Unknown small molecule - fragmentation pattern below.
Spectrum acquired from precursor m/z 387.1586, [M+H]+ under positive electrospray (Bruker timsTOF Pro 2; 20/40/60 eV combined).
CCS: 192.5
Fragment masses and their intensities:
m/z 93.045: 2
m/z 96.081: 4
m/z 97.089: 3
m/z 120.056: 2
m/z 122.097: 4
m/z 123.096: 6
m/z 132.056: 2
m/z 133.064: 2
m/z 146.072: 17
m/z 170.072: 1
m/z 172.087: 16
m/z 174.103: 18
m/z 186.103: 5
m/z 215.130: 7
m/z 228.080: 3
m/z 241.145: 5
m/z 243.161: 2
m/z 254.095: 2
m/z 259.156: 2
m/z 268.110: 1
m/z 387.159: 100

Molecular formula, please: C20H23ClN4O2
Identify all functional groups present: alcohol; tertiary amine; benzene ring; pyridine; piperidine; aryl chloride
Compound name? 1-(4-chlorophenoxy)-3-(3-{[1,2,4]triazolo[4,3-a]pyridin-3-yl}piperidin-1-yl)propan-2-ol
Structure, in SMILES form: OC(COc1ccc(Cl)cc1)CN1CCCC(c2nnc3ccccn23)C1
